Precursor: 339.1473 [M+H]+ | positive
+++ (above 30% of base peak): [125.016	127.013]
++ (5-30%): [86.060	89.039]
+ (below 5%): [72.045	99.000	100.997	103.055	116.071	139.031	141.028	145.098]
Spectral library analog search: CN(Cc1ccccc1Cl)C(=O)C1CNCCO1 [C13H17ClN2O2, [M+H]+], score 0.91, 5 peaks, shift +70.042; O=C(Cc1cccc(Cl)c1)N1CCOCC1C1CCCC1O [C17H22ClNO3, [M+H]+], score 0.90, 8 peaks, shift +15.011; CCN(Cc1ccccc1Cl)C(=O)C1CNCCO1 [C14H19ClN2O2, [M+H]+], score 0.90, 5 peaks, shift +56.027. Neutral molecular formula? C17H23ClN2O3. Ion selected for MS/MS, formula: C17H24ClN2O3+. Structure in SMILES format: Clc1cccc(C(C(=O)N2CCOC(C(=O)NC)C2)C(C)C)c1. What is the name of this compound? 4-[2-(3-chlorophenyl)-3-methylbutanoyl]-N-methylmorpholine-2-carboxamide. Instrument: Bruker timsTOF Pro 2. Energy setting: 60 eV. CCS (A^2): 172.8.
